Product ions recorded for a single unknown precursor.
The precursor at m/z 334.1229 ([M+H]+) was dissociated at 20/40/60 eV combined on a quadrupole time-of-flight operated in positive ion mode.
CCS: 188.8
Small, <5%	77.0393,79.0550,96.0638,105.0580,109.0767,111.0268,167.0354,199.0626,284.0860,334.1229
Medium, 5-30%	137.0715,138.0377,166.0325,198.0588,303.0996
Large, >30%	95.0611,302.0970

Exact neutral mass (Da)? 333.1147
Determine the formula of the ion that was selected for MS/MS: C16H20N3O3S+
Fragment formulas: 302.0970 C15H16N3O2S+; 198.0588 C9H12NO2S+; 166.0325 C8H8NOS+; 137.0715 C7H9N2O+; 95.0611 C5H7N2+
Formula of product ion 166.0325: C8H8NOS+
What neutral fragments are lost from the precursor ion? CH4O (methanol) to 302.0970
Which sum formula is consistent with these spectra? C16H19N3O3S
Hydrogen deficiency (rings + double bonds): 9
Which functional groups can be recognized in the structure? ester, amide, methoxy, thiophene, pyrazole
What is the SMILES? COC(=O)c1c(C2CC2)csc1NC(=O)CCc1cnn(C)c1
So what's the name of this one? methyl 4-cyclopropyl-2-[3-(1-methyl-1H-pyrazol-4-yl)propanamido]thiophene-3-carboxylate
